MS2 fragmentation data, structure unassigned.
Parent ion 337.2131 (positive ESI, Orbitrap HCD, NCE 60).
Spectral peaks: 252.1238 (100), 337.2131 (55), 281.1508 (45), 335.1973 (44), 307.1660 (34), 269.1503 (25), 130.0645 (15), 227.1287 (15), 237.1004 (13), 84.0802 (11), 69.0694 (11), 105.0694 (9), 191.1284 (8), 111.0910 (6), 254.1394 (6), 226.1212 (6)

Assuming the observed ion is [M+H]+, M is 337.2131 - 1.0073 = 336.2058 Da.
Of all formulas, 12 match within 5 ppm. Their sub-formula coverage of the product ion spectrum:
C15H29FN2O5 -0.7 ppm, 89%
C11H28N8O2S +0.7 ppm, 75%
C11H25F5N6 -0.8 ppm, 68%
C19H24N6 -1.3 ppm, 98%
C16H33FN2S2 -3.3 ppm, 89%
Top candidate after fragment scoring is C19H24N6 at -1.3 ppm with RDBE 11.
Taking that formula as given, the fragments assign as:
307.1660 C17H19N6+, loss of C2H6
281.1508 C15H17N6+, loss of C4H8
269.1503 C14H17N6+, loss of C5H8
252.1238 C14H14N5+, loss of piperidine (C5H11N)
237.1004 C13H11N5+, loss of C6H14N
84.0802 C5H10N+, loss of C14H15N5; tetrahydropyridinium (piperidine type)
69.0694 C5H9+, loss of C14H16N6
ID: Cc1ccc(Nc2nc(N3CCCCC3)nc3c2cnn3C)c(C)c1  FORMULA: C19H24N6
